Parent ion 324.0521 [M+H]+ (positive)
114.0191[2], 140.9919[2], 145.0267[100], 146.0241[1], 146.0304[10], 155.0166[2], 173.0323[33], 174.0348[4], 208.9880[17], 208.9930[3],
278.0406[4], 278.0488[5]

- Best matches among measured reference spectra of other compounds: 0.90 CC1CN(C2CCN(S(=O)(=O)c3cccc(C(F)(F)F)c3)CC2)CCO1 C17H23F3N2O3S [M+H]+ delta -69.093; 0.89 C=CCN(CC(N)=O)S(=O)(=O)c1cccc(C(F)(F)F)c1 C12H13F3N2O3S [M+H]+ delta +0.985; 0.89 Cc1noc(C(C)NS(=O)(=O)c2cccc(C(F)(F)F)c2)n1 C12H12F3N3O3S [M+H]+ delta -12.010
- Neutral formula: C12H12F3NO4S
- Assign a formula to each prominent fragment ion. 208.9880 C7H4F3O2S+, 145.0267 C7H4F3+
- Give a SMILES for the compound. O=C(O)C1CCCN1S(=O)(=O)c1cccc(C(F)(F)F)c1
- Identify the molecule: 1-[3-(trifluoromethyl)benzenesulfonyl]pyrrolidine-2-carboxylic acid
- Instrument: Bruker timsTOF Pro 2
- Which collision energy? 40 eV
- Collision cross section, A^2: 160.9
